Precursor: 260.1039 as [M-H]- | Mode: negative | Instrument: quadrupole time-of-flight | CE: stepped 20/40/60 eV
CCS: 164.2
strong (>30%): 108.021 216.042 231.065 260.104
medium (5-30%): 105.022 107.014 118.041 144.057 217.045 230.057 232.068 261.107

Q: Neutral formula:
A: C13H15N3O3
Q: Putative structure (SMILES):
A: CCOc1ccc(C(=O)Nc2cc[nH]n2)cc1OC
